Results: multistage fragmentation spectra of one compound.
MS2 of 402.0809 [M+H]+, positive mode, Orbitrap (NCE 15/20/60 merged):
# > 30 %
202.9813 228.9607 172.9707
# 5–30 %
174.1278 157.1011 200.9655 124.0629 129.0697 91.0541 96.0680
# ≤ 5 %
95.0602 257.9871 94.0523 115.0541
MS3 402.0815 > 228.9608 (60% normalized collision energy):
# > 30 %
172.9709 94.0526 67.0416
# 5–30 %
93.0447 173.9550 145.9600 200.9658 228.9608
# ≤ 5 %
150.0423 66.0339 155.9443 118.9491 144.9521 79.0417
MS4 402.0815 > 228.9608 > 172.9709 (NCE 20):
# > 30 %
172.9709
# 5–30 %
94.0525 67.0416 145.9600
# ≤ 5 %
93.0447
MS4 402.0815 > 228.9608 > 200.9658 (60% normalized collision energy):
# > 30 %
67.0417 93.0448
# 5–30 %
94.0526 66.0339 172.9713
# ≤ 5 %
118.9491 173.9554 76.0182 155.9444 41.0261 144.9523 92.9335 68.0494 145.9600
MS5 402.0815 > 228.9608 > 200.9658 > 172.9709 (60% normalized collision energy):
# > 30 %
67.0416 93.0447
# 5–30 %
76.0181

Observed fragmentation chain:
C19H21BrN3O2+ -(C12H15N)-> C7H6BrN2O2+ -(C2O2)-> C5H6BrN2+
C19H21BrN3O2+ -(C12H15N)-> C7H6BrN2O2+ -(CO)-> C6H6BrN2O+ -(CO)-> C5H6BrN2+
- Candidate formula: C19H20BrN3O2
- Proposed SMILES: Cn1cc(Br)cc(NC(=O)N2CC3(CCC3)C2c2ccccc2)c1=O
